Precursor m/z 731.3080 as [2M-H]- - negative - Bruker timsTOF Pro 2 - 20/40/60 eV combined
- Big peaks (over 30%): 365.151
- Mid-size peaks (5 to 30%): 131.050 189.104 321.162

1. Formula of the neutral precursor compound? C21H22N2O4
2. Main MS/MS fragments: 365.151 C21H21N2O4-; 321.162 C20H21N2O2-; 189.104 C11H13N2O-; 131.050 C9H7O-
3. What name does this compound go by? 4-{4-[2-(2-methylphenyl)acetyl]piperazine-1-carbonyl}benzoic acid
4. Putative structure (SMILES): Cc1ccccc1CC(=O)N1CCN(C(=O)c2ccc(C(=O)O)cc2)CC1
